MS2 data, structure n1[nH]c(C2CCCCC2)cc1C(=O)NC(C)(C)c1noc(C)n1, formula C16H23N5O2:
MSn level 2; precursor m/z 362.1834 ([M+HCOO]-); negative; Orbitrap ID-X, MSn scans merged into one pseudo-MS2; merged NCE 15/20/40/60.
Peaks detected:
**>30%** 83.0249,316.1776
**5-30%** 41.0143,44.9977,122.0723,149.1082,256.1566
**<5%** 207.1250,246.1610,274.1669,298.1672
